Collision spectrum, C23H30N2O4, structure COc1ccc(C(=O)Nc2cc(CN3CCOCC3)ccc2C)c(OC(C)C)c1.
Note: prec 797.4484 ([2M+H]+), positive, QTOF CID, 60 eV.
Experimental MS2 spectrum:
(120.081,4) <C8H10N+>;(151.039,14) <C8H7O3+>;(193.086,100) <C11H13O3+>;(270.114,13) <C16H16NO3+>;(312.160,50) <C19H22NO3+>;(357.182,3) <C20H25N2O4+>;(399.228,18) <C23H31N2O4+>
CCS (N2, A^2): 276.4
